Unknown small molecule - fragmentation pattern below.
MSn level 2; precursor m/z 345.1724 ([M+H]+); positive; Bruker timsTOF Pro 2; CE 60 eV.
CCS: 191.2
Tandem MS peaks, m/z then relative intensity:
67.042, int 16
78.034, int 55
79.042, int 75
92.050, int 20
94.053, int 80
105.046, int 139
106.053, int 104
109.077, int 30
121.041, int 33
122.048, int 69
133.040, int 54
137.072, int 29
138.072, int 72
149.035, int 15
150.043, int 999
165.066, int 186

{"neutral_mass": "344.1649", "precursor_ion": "C18H22FN4O2+", "fragments": "165.066 C8H9N2O2+, 150.043 C7H6N2O2+, 138.072 C8H9FN+", "formula": "C18H21FN4O2", "groups": "methoxy; aniline nitrogen; urea; benzene ring; pyridine; piperazine; aryl fluoride", "smiles": "COc1ncc(C)cc1NC(=O)N1CCN(c2ccccc2F)CC1"}
